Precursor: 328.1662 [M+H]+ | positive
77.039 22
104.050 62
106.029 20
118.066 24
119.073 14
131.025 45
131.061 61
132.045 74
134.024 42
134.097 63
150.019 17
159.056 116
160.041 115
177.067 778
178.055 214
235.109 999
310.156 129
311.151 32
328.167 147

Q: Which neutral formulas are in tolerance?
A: C18H21N3O3 (+1.9 ppm), C15H25ClF3NO (+3.8 ppm), C14H25F3NO2P (+4.4 ppm); 36 CHNOPSFCl formulas within 10 ppm
Q: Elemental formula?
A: C18H21N3O3
Q: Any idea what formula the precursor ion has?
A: C18H22N3O3+
Q: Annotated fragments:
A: 235.109 C12H15N2O3+, 178.055 C12H6N2+, 177.067 C9H9N2O2+
Q: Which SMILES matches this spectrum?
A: C1CCNC(=O)c2c(C(=O)NC(C)CNc3ccccc3)coc21
Q: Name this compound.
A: 4-oxo-N-[1-(phenylamino)propan-2-yl]-4H,5H,6H,7H,8H-furo[3,2-c]azepine-3-carboxamide
Q: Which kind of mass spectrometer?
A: Bruker timsTOF Pro 2
Q: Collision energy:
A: 20/40/60 eV combined
Q: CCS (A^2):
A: 179.1
